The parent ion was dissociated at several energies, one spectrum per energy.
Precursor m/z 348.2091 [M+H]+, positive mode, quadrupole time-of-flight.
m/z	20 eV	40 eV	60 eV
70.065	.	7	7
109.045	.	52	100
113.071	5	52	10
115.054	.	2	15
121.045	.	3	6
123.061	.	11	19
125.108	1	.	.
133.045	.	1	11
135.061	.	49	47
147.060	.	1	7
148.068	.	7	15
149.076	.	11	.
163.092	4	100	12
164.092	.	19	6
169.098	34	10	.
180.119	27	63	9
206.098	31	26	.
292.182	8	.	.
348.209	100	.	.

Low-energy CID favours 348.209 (C19H27FN3O2+), whereas high-energy CID favours 109.045 (C7H6F+).
1. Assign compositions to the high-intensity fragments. 206.098 C12H13FNO+; 180.119 C11H15FN+; 169.098 C8H13N2O2+; 163.092 C11H12F+; 149.076 C10H10F+; 148.068 C10H9F+; 135.061 C9H8F+; 133.045 C9H6F+
2. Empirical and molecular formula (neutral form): C19H26FN3O2
3. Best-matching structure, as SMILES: CCC(=O)N1CCC(NC(=O)N2CCC(c3cccc(F)c3)CC2)C1
4. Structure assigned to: 4-(3-fluorophenyl)-N-(1-propanoylpyrrolidin-3-yl)piperidine-1-carboxamide
